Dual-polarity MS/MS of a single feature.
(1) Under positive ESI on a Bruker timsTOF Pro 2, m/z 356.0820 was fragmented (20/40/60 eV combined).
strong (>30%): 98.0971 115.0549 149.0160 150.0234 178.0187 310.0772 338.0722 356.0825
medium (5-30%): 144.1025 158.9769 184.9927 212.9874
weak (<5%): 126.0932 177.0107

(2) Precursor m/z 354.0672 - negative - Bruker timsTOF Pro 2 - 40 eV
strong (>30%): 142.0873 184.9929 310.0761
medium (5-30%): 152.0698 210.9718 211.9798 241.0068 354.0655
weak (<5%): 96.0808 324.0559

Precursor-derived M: 355.0747 from 356.0820 as [M+H]+; 355.0745 from 354.0672 as [M-H]-.
1. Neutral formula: C17H19Cl2NO3
2. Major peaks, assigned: from the [M+H]+ precursor, 338.0722 C17H18Cl2NO2+; 310.0772 C16H18Cl2NO+; 150.0234 C9H7Cl+; 115.0549 C9H7+; 98.0971 C6H12N+
3. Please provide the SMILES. CC1(C(=O)O)CCCN(C(=O)C2CC2c2cc(Cl)cc(Cl)c2)C1
